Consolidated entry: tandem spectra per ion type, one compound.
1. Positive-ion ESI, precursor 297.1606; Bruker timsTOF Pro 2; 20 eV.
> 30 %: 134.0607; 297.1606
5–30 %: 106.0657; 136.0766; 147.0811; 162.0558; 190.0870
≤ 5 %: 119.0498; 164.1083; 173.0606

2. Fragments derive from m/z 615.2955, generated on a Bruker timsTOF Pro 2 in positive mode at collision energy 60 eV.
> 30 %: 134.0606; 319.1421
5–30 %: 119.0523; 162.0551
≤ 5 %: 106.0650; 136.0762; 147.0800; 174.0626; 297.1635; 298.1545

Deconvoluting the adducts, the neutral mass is 296.1533 from 297.1606 as [M+H]+, 296.1531 from 615.2955 as [2M+Na]+.
Formula	C18H20N2O2
Fragments	from the [M+H]+ precursor, 190.0870 C11H12NO2+; 162.0558 C9H8NO2+; 136.0766 C8H10NO+; 134.0607 C8H8NO+; 106.0657 C7H8N+
Smiles	O=C(c1cc[nH]c1C1CC1)N1CCC(Oc2ccccc2)C1
Name	2-cyclopropyl-3-(3-phenoxypyrrolidine-1-carbonyl)-1H-pyrrole
